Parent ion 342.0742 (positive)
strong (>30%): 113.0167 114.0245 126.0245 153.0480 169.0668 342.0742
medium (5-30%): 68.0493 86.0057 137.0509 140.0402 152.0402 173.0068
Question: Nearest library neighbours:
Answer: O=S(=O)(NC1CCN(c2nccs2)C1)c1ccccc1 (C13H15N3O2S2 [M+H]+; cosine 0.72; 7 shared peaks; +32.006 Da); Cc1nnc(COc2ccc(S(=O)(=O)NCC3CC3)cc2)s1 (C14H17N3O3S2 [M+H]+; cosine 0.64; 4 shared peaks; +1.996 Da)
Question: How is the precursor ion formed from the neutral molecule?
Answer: [M+H]+
Question: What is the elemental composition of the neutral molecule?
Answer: C14H16FN3O2S2
Question: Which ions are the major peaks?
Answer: 153.0480 C7H9N2S+; 114.0245 C4H6N2S+; 113.0167 C4H5N2S+
Question: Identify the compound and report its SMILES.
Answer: Cc1cc(S(=O)(=O)NC2CCN(c3nccs3)C2)ccc1F
Question: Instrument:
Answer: Orbitrap ID-X
Question: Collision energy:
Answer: 45% (normalized)
